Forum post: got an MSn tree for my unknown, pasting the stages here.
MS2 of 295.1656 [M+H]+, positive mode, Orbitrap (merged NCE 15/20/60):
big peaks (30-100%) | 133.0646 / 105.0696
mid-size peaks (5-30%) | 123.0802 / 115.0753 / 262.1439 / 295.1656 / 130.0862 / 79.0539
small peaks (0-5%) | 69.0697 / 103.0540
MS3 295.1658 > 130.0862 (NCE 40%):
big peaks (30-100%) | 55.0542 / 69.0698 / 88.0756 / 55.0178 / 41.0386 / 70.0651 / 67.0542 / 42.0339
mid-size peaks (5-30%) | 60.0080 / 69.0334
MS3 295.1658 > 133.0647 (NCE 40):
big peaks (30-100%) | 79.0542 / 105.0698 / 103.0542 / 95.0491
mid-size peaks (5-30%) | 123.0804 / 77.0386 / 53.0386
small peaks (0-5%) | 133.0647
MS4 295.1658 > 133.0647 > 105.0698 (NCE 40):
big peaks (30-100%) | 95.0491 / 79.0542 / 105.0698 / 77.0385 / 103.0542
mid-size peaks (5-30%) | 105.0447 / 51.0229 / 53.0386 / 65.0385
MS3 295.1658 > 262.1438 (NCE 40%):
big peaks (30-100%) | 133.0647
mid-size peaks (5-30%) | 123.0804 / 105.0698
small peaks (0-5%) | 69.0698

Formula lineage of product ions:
C15H23N2O4+ -(C9H11NO2)-> C6H12NO2+
C15H23N2O4+ -(C6H14N2O3)-> C9H9O+ -(CO)-> C8H9+
C15H23N2O4+ -(H3NO)-> C15H20NO3+
{"formula": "C15H22N2O4", "class": "Benzene and substituted derivatives / Benzoic acids and derivatives", "smiles": "Cc1cc(C)cc(C(=O)NOCCCCCC(=O)NO)c1"}
